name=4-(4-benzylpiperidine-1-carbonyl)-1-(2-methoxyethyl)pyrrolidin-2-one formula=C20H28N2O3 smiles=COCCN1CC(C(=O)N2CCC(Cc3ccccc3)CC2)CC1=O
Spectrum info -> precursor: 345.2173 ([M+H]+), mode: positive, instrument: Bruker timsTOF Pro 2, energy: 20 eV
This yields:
[(88.076 15) [C4H10NO+] (258.149 31) [C16H20NO2+] (313.192 68) [C19H25N2O2+] (345.218 100) [C20H29N2O3+]]
